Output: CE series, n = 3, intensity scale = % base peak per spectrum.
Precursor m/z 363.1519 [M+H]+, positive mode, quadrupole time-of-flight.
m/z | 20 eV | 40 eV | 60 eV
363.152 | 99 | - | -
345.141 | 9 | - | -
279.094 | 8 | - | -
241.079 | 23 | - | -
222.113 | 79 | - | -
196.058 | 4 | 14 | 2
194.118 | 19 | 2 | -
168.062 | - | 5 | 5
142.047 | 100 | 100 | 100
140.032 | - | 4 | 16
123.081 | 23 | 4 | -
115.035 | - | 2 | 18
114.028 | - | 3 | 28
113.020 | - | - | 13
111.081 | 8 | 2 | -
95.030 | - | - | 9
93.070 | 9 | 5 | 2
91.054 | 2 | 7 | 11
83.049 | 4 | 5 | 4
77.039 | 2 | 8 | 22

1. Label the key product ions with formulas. 241.079 C11H11F2N2O2+, 222.113 C12H16NO3+, 196.058 C10H8F2NO+, 194.118 C11H16NO2+, 142.047 C7H6F2N+, 140.032 C7H4F2N+, 123.081 C8H11O+, 115.035 C6H5F2+
2. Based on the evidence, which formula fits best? C19H20F2N2O3
3. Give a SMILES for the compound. C#CC(NC(=O)C1CC(=O)N(c2ccc(F)c(F)c2)C1)C1CCOCC1
